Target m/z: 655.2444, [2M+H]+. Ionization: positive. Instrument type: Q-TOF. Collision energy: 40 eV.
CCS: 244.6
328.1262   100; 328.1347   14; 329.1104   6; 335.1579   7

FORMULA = C15H16F3N3O2
